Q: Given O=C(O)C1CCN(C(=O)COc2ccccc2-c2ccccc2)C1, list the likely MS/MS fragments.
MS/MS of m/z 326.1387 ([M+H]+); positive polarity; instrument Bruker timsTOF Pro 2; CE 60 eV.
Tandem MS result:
70.067:15 87.033:14 112.076:89 114.056:11 115.055:37 127.055:31 141.070:28 152.063:21 153.070:61 154.078:40 155.086:61 164.062:10 165.071:100 168.058:34 169.066:45
CCS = 176.1
